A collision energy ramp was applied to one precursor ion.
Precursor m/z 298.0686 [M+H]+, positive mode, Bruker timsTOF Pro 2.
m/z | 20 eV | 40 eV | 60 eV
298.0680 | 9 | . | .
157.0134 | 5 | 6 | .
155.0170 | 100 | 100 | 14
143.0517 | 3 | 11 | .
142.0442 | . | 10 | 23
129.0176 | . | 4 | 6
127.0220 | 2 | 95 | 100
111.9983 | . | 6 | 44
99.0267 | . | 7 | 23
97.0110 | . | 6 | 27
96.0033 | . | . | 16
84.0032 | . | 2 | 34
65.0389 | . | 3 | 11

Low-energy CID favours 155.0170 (C7H7O2S+), whereas high-energy CID favours 127.0220 (C6H7OS+).
1. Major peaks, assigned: 155.0170 C7H7O2S+, 142.0442 C5H8N3S+, 127.0220 C6H7OS+, 99.0267 C5H7S+, 97.0110 C5H5S+, 96.0033 C5H4S+, 84.0032 C4H4S+
2. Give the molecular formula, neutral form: C12H15N3O2S2
3. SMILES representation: CCc1nnc(SCc2ccc(C(=O)OC)s2)n1C
